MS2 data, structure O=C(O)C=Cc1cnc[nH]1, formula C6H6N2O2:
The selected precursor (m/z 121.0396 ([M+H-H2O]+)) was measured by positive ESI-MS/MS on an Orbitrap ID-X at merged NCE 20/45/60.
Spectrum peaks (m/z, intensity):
mz = np.array([66.0337, 80.0245, 93.0446, 121.0395])
intensity = np.array([28, 6, 58, 100])
